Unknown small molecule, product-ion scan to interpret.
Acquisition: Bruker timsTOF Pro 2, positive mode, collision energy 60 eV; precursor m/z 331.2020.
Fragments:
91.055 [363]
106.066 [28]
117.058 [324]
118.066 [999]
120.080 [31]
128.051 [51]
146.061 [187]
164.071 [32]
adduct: [M+H]+
formula: C19H26N2O3
smiles: CCOC(=O)CN(C(=O)C1CC1c1cccnc1)C1CCCCC1
